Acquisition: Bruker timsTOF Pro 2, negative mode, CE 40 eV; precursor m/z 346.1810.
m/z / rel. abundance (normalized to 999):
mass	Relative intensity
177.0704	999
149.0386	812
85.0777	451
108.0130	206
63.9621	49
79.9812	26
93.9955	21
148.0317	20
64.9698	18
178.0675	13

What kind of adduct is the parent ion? [M-H]-. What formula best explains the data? C15H29N3O4S. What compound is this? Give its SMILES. CCS(=O)(=O)N1CCN(C(=O)NC2CC(C)(C)OC2(C)C)CC1. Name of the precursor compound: 4-(ethanesulfonyl)-N-(2,2,5,5-tetramethyloxolan-3-yl)piperazine-1-carboxamide.
